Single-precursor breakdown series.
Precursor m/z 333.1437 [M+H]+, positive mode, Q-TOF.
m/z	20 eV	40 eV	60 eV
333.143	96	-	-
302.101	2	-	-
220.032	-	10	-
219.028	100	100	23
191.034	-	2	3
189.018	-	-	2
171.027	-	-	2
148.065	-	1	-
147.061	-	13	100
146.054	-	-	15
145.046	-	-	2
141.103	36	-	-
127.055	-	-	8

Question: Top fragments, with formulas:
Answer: 219.028 C12H8FOS+, 141.103 C7H13N2O+
Question: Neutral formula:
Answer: C18H21FN2OS
Question: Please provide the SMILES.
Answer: CNCC1CCN(C(=O)c2cc(C)c(-c3ccc(F)cc3)s2)C1
Question: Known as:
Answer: ({1-[5-(4-fluorophenyl)-4-methylthiophene-2-carbonyl]pyrrolidin-3-yl}methyl)(methyl)amine
